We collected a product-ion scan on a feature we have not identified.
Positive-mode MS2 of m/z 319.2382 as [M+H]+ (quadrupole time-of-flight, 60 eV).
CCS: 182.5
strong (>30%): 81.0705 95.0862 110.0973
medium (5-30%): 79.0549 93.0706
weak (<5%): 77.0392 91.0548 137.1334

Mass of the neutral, [M+H]+ basis: 319.2382 - 1.0073 = 318.2309 Da
Mass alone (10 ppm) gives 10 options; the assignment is C19H30N2O2, error +0.6 ppm, RDBE 6.
MS2 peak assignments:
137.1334 C10H17+, loss of C9H14N2O2
110.0973 C7H12N+, loss of C12H19NO2
95.0862 C7H11+, loss of C12H20N2O2
93.0706 C7H9+, loss of C12H22N2O2
81.0705 C6H9+, loss of C13H22N2O2
79.0549 C6H7+, loss of C13H24N2O2
77.0392 C6H5+, loss of C13H26N2O2
Here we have 2-(decahydronaphthalene-2-carbonyl)-octahydrocyclopenta[c]pyrrole-1-carboxamide, C19H30N2O2, whose SMILES is NC(=O)C1C2CCCC2CN1C(=O)C1CCC2CCCCC2C1.
